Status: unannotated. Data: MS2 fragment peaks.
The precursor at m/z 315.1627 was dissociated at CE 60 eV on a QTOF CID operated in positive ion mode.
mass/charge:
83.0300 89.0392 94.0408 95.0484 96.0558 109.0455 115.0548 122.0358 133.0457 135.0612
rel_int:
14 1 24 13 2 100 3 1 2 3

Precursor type [M+H]+; M(neutral) = 315.1627 - 1.0073 = 314.1554 Da.
34 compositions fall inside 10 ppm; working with C17H19FN4O (+3.6 ppm; RDBE 10).
Reading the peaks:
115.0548 C9H7+, loss of C8H13FN4O
109.0455 C7H6F+, loss of C10H14N4O; fluorobenzyl
The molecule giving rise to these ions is c1(C2(CNC(=O)c3nccnc3N)CCCC2)ccc(F)cc1 (C17H19FN4O).
